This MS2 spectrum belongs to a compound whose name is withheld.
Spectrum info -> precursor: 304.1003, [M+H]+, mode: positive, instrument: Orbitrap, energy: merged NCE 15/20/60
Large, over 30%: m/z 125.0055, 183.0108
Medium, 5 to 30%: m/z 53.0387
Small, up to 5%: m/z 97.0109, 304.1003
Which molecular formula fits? C16H17NO3S. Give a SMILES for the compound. CCN(C(=O)COC(=O)c1ccc(C)s1)c1ccccc1.
